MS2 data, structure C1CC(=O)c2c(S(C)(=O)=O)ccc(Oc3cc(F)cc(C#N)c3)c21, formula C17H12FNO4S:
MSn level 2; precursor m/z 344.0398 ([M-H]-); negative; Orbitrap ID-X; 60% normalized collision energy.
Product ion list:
over 30%: 136.0206
5 to 30%: 63.9625, 78.9860, 145.0298, 161.0247, 236.0520, 264.0468, 265.0547
